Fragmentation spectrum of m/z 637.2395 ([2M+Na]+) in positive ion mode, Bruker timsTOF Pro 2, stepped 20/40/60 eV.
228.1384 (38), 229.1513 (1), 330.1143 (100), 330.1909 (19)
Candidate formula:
C16H21NO3S
Structure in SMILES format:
CC(CS(C)(=O)=O)N(C)C(=O)c1ccc2c(c1)CCC=C2
